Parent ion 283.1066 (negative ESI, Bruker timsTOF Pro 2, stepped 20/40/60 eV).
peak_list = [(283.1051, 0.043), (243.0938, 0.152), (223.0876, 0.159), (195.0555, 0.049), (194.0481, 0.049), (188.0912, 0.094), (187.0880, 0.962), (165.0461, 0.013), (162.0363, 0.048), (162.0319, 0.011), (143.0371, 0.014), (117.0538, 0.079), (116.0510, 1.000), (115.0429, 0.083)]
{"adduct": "[M-H]-", "formula": "C14H15F3N2O", "fragments": "243.0938 C14H12FN2O-, 223.0876 C14H11N2O-, 187.0880 C11H11N2O-, 116.0510 C8H6N-, 115.0429 C8H5N-", "name": "N-ethyl-N-(3,3,3-trifluoropropyl)-1H-indole-2-carboxamide", "smiles": "CCN(CCC(F)(F)F)C(=O)c1cc2ccccc2[nH]1"}
